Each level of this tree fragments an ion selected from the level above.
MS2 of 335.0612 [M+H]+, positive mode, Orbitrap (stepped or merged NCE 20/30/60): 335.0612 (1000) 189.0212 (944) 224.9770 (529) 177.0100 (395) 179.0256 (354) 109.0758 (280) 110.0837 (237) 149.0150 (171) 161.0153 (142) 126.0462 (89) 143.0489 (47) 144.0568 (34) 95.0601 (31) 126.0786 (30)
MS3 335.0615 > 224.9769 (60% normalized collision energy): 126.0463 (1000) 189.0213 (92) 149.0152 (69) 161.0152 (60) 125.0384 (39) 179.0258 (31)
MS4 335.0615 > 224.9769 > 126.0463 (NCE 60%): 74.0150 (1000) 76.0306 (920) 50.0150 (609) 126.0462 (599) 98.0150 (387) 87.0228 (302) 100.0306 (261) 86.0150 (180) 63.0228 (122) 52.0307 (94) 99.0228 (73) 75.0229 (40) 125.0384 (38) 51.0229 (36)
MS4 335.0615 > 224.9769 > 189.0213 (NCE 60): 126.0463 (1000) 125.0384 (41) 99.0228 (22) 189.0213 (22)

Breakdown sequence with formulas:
C16H16ClN2O2S+ -(C6H10N2)-> C10H6ClO2S+ -(ClO2S)-> C10H6+
Write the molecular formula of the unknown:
C16H15ClN2O2S
Structure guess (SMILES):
CCc1nc(C)cn1S(=O)(=O)c1ccc(Cl)c2ccccc12
